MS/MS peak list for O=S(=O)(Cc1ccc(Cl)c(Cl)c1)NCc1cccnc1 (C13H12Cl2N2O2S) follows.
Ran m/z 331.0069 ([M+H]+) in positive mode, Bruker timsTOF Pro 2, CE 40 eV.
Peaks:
79.0429 | 84; 93.0583 | 4; 94.0662 | 7; 106.0532 | 5; 107.0613 | 100; 108.0688 | 92; 155.0279 | 46; 158.9764 | 9; 331.0079 | 4
CCS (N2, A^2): 163.0
